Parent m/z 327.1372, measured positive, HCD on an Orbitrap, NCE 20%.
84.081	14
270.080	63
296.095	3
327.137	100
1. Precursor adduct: [M+H]+
2. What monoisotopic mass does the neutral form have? 326.1298
3. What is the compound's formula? C18H19ClN4
4. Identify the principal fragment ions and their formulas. 270.080 C15H13ClN3+; 84.081 C5H10N+
5. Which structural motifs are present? tertiary amine; aniline nitrogen; benzene ring; piperazine; aryl chloride
6. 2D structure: CN1CCN(C2=Nc3cc(Cl)ccc3Nc3ccccc32)CC1
7. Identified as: clozapine
